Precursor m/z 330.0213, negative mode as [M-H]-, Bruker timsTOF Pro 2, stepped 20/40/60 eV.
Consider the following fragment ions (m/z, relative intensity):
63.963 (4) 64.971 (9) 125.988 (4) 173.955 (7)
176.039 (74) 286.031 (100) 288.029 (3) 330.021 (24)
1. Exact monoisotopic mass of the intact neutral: 331.0281
2. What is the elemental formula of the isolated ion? C13H13ClNO5S-
3. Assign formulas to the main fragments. 286.031 C12H13ClNO3S-, 176.039 C6H10NO3S-, 173.955 C6H3ClO2S-, 64.971 HO2S-, 63.963 O2S-
4. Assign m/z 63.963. O2S-
5. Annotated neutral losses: CO2 (carbon dioxide) to 286.031
6. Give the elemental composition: C13H14ClNO5S
7. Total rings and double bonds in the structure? 7
8. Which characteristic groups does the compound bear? carboxylic acid, sulfonamide, benzene ring, pyrrolidine, aryl chloride
9. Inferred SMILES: O=C(O)c1cc(Cl)cc(S(=O)(=O)N2CC3COCC3C2)c1
10. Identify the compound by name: 3-[(3aR,6aS)-hexahydro-1H-furo[3,4-c]pyrrole-5-sulfonyl]-5-chlorobenzoic acid
